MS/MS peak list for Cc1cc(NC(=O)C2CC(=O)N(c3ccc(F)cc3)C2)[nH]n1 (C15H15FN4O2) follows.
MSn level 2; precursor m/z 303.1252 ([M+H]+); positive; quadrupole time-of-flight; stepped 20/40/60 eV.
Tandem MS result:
<mz_array>77.0385 95.0295 96.0373 97.0447 98.0716 110.0716 124.0560 134.0716 152.0823 180.0771 206.0626 303.1258</mz_array>
<intensity_array>3 7 8 6 16 4 64 45 33 100 2 5</intensity_array>
